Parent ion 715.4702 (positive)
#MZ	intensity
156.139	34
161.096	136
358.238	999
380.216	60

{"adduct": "[2M+H]+", "formula": "C22H31NO3", "smiles": "CCOC1CC2(CCN(C(=O)CC3CCCc4cc(OC)ccc43)C2)C1", "name": "1-{2-ethoxy-6-azaspiro[3.4]octan-6-yl}-2-(6-methoxy-1,2,3,4-tetrahydronaphthalen-1-yl)ethan-1-one", "instrument": "Bruker timsTOF Pro 2", "collision_energy": "40 eV", "ccs": "280.9"}
